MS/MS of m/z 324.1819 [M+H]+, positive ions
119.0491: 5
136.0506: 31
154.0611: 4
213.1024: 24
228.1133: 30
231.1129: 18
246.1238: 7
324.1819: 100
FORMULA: C18H21N5O
FRAGMENTS: 228.1133 C13H14N3O+, 213.1024 C13H13N2O+, 136.0506 C6H6N3O+, 119.0491 C8H7O+
GROUPS: amide; benzene ring; pyrazole
SMILES: Cc1cc(C)n(Cc2cccc(C(=O)Nc3c(C)n[nH]c3C)c2)n1
INSTRUMENT: Orbitrap ID-X
COLLISION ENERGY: NCE 20
